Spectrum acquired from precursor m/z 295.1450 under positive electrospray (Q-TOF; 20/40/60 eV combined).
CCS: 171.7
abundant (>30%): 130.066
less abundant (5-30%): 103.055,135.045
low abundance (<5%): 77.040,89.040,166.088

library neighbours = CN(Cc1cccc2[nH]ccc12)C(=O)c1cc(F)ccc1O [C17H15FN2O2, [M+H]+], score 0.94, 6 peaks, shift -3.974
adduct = [M+H]+
formula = C18H18N2O2
diagnostic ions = 77.040 = phenyl
rdbe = 11
smiles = CN(Cc1cccc2[nH]ccc12)C(=O)c1cccc(CO)c1
